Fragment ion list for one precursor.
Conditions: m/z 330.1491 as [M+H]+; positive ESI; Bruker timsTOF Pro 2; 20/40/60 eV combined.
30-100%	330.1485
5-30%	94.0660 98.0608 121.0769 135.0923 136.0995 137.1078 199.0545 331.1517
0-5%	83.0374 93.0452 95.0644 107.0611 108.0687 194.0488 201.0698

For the [M+H]+ case the neutral comes to 330.1491 - 1.0073 = 329.1418 Da.
Got 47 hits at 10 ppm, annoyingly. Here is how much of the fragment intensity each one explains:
C13H21FN5O2P +0.4 ppm, 83%
C12H17F2N7O2 +2.0 ppm, 83%
C14H23N3O4S +2.7 ppm, 87%
C15H16FN7O +5.4 ppm, 83%
Fragment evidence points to C14H23N3O4S; deviation +2.7 ppm, 5 rings plus double bonds.
The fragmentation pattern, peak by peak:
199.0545 C8H11N2O2S+, loss of C6H13NO2
137.1078 C8H13N2+, loss of C6H11NO4S
135.0923 C8H11N2+, loss of C6H13NO4S
121.0769 C7H9N2+, loss of C7H15NO4S
98.0608 C5H8NO+, loss of C9H16N2O3S
Here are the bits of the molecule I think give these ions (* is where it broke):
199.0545 *S(=O)(=O)c1c2c(nn1C)CCCC2
137.1078 *c1c2c(nn1C)CCCC2
135.0923 *c1c2c(nn1C)CCCC2
121.0769 *c1c2c(nn1*)CCCC2
Confirmed: COC1CN(S(=O)(=O)c2c3c(nn2C)CCCC3)CC1OC (C14H23N3O4S).
